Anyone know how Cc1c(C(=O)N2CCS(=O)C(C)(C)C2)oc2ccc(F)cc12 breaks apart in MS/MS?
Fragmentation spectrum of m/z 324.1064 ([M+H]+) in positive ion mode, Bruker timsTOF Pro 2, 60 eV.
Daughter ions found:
75.024:19 77.006:7[C2H5OS+] 101.039:100[C8H5+] 121.045:84[C8H6F+] 133.045:20[C9H6F+] 149.040:21[C9H6FO+] 177.035:95[C10H6FO2+]
